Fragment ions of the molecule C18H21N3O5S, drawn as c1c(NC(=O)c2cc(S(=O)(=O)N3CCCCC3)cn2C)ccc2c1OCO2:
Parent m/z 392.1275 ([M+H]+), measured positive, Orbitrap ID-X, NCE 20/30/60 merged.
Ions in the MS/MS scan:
84.0804	39 <C5H10N+>
107.0362	32 <C6H5NO+>
124.0389	34 <C6H6NO2+>
144.0111	39 <C5H6NO2S+>
185.0707	39 <C11H9N2O+>
229.1004	45 <C10H17N2O2S+>
243.0763	100 <C13H11N2O3+>
392.1270	99 <C18H22N3O5S+>
